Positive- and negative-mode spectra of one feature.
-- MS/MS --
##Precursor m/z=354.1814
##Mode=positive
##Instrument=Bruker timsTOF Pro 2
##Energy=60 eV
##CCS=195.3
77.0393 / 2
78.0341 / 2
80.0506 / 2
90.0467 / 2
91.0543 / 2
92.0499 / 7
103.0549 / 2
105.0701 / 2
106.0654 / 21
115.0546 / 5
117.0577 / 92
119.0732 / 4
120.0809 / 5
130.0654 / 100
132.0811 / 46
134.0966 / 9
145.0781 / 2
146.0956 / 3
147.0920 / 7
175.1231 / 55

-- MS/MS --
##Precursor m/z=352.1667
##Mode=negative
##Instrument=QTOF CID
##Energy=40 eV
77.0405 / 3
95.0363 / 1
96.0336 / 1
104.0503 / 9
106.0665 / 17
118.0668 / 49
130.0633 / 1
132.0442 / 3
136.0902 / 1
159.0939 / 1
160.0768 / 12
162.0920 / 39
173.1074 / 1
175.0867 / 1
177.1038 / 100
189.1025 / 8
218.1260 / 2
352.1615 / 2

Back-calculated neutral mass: 353.1741 from 354.1814 as [M+H]+, 353.1740 from 352.1667 as [M-H]-.
{"formula": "C20H23N3O3", "fragments": "from the [M+H]+ precursor, 175.1231 C11H15N2+, 132.0811 C9H10N+, 130.0654 C9H8N+, 117.0577 C8H7N+, 106.0654 C7H8N+", "smiles": "CC(C(=O)NCc1ccc(C(=O)O)cc1)N1CCC(c2cccnc2)C1"}
